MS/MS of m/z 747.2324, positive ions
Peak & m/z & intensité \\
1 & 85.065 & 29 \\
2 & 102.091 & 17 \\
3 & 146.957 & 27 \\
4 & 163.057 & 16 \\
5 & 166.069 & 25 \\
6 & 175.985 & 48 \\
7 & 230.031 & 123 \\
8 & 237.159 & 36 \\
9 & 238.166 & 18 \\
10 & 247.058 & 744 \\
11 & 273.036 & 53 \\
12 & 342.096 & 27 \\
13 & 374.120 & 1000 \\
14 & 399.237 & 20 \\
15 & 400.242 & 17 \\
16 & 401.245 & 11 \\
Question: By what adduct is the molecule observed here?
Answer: [2M+H]+
Question: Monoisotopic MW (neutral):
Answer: 373.1130
Question: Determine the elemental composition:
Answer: C15H23N3O4S2
Question: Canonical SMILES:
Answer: COC1CC(NC(=O)NCC2CCN(S(=O)(=O)c3cccs3)C2)C1
Question: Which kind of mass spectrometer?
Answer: Bruker timsTOF Pro 2
Question: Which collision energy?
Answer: stepped 20/40/60 eV
Question: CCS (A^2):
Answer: 267.2
